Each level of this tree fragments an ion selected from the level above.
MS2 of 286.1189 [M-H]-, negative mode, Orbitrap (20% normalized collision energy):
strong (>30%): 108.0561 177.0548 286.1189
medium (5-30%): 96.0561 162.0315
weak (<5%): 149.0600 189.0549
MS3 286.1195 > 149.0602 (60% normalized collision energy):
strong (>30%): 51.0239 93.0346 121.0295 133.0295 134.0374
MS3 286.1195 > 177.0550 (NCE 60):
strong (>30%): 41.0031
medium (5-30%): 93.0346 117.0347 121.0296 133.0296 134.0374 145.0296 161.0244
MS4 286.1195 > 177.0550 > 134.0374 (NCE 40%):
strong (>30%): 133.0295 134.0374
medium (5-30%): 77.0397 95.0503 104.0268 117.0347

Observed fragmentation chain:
C15H16N3O3- -(C6H7N3O)-> C9H9O2-
C15H16N3O3- -(C5H7N3)-> C10H9O3- -(C2H3O)-> C8H6O2-
{"formula": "C15H17N3O3", "smiles": "COc1ccc2c(c1)CC(C(=O)Nc1cc(C)[nH]n1)CO2"}
